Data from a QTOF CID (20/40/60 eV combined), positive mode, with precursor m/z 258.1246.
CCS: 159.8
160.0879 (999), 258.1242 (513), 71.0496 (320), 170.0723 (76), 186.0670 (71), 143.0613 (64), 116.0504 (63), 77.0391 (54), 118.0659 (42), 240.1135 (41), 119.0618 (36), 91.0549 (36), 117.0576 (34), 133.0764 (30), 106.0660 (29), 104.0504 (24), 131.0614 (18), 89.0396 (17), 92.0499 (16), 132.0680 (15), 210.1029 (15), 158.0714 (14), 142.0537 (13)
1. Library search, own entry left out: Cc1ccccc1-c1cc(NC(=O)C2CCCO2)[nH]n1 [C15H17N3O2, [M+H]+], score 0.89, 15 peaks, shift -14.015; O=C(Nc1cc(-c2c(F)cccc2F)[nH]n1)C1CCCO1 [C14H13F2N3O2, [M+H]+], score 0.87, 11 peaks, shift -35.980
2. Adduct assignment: [M+H]+
3. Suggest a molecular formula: C14H15N3O2
4. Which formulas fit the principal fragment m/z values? 170.0723 C10H8N3+, 160.0879 C9H10N3+, 71.0496 C4H7O+
5. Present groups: amide; benzene ring; pyrazole
6. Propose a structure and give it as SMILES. O=C(Nc1ccn(-c2ccccc2)n1)C1CCCO1
